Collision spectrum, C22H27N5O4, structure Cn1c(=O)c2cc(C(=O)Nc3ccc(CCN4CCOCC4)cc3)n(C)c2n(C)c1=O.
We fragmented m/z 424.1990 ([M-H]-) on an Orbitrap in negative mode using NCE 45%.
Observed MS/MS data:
strong (>30%): 192.077 [C9H10N3O2-] 177.054 [C8H7N3O2-] 162.067 [C8H8N3O-] 135.056
medium (5-30%): 178.062 [C8H8N3O2-] 166.098 [C8H12N3O-] 164.082 [C8H10N3O-] 41.998 [CNO-]
